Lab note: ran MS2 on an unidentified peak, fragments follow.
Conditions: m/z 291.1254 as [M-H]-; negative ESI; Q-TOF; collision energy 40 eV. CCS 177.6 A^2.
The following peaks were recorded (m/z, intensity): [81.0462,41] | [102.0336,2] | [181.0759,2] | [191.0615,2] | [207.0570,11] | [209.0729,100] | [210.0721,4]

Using [M-H]-, the arithmetic 291.1254 + 1.0073 gives 292.1327 Da for M.
Formula: C17H16N4O, +0.9 ppm, RDBE 12 (one of 24 candidates at 10 ppm).
Fragment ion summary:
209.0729 C13H9N2O-, loss of C4H6N2
81.0462 C4H5N2-, loss of C13H10N2O
Structure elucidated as Cn1nccc1C(=O)Nc1ccc(Cc2ccncc2)cc1; its formula is C17H16N4O.
